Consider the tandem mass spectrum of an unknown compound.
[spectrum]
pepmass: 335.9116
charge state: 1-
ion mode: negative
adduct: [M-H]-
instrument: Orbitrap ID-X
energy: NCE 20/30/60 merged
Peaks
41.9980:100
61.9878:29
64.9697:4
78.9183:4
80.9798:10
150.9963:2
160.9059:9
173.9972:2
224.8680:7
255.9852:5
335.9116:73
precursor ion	C8H7BrN3O3S2-
neutral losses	BrH (hydrogen bromide) to 255.9852
formula	C8H8BrN3O3S2
rdbe	6
groups	sulfonamide, thiophene, aryl bromide
smiles	Cc1noc(CNS(=O)(=O)c2ccc(Br)s2)n1
